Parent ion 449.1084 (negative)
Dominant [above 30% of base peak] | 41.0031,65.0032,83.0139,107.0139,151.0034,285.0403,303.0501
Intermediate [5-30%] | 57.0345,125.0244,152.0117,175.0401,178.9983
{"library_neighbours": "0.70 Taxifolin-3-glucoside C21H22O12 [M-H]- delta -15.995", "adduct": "[M-H]-", "formula": "C21H22O11", "precursor_ion": "C21H21O11-", "np_class": "Shikimates and Phenylpropanoids / Flavonoids / Dihydroflavonols", "smiles": "CC1OC(OC2C(=O)c3c(O)cc(O)cc3OC2c2ccc(O)c(O)c2)C(O)C(O)C1O", "reported_from": "Smilax glabra, Vitis vinifera, Hypericum perforatum, Engelhardia roxburghiana and 18 more", "instrument": "Orbitrap ID-X, MSn scans merged into one pseudo-MS2", "collision_energy": "NCE 20/30/40/60 merged"}
